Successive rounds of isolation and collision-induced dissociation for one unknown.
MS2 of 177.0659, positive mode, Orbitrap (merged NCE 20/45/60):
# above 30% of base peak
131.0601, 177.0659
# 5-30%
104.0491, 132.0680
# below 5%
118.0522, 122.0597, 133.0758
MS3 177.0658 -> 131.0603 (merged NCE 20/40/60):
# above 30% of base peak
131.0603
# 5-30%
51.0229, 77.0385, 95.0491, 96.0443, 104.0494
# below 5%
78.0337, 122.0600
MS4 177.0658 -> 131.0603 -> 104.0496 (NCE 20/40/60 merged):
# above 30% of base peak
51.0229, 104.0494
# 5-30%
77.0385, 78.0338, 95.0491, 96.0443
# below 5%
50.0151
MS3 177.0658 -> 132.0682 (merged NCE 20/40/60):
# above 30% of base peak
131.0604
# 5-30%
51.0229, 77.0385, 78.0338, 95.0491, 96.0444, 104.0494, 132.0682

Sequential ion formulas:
C9H9N2O2+ -(CH2O2)-> C8H7N2+ -(CHN)-> C7H6N+
C9H9N2O2+ -(CHO2)-> C8H8N2+
Adduct	[M+H]+
Formula	C9H8N2O2
Smiles	O=C(O)Cc1c[nH]c2ncccc12
